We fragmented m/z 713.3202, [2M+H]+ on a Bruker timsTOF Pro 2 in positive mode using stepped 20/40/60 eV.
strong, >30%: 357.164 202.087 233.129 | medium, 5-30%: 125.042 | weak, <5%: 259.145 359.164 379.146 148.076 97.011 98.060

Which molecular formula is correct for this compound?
C20H24N2O2S
Which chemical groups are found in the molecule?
amide, lactam, benzene ring, thiophene
What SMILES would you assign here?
CC(Cc1ccsc1)N(C)C(=O)c1ccc(CN2CCCC2=O)cc1
Which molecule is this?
N-methyl-4-[(2-oxopyrrolidin-1-yl)methyl]-N-[1-(thiophen-3-yl)propan-2-yl]benzamide
